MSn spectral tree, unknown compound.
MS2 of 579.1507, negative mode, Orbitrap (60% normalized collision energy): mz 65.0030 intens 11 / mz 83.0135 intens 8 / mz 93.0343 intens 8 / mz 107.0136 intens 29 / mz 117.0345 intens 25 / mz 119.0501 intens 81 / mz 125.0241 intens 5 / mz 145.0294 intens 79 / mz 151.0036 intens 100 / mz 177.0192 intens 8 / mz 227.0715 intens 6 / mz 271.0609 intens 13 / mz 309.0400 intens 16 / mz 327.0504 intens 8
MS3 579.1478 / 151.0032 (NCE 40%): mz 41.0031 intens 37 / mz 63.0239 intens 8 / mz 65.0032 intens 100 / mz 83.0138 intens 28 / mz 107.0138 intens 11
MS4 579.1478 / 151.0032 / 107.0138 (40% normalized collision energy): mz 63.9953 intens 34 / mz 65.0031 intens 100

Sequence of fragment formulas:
C30H27O12-, minus C23H24O8 gives C7H3O4-, minus CO2 gives C6H3O2-
ADDUCT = [M-H]-
FORMULA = C30H28O12
CLASS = Flavonoids / Flavonoid glycosides
NAME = 7-[3-O-(4-Hydroxycinnamoyl)-beta-D-glucopyranosyloxy]-4',5-dihydroxyflavanone
SMILES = O=C(C=Cc1ccc(O)cc1)OC1C(O)C(CO)OC(Oc2cc(O)c3c(c2)OC(c2ccc(O)cc2)CC3=O)C1O
